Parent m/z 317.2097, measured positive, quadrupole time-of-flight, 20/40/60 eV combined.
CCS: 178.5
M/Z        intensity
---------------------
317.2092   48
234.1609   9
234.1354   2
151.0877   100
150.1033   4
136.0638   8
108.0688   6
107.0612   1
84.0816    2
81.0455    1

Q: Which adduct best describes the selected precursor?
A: [M+H]+
Q: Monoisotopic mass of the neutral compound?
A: 316.2012
Q: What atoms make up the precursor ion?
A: C16H25N6O+
Q: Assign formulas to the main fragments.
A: 234.1609 C13H20N3O+, 151.0877 C8H11N2O+, 150.1033 C8H12N3+, 108.0688 C6H8N2+
Q: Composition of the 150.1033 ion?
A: C8H12N3+
Q: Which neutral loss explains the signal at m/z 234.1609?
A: C3H5N3
Q: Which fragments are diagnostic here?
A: 84.0816 = tetrahydropyridinium (piperidine type)
Q: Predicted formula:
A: C16H24N6O
Q: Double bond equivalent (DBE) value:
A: 8
Q: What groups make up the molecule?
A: amide; piperidine; pyrazole
Q: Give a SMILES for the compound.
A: Cc1nc(C2CCCCN2C(=O)c2cc(C(C)C)n(C)n2)n[nH]1
